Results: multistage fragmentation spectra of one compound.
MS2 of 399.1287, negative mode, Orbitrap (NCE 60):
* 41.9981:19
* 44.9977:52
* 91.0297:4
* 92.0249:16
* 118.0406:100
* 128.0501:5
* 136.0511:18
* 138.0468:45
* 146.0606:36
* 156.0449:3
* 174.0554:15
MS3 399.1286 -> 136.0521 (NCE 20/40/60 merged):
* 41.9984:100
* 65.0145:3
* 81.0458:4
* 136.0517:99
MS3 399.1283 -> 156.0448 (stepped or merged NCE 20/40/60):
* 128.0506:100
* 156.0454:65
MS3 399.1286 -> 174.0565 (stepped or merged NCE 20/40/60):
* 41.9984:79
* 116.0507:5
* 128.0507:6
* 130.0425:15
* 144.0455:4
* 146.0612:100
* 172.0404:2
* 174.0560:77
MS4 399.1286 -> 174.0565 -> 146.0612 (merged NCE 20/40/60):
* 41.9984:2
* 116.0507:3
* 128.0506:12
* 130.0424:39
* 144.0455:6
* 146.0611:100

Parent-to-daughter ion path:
C17H18F3N4O4- -(C11H12F3NO3)-> C6H6N3O-
C17H18F3N4O4- -(C7H12F3N3O3)-> C10H6NO-
C17H18F3N4O4- -(C7H10F3N3O2)-> C10H8NO2- -(CO)-> C9H8NO-
Precursor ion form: [M+HCOO]-
So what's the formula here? C16H17F3N4O2
Propose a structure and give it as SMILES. O=C(NCc1nccn1CC(F)(F)F)NC1c2ccccc2CC1O
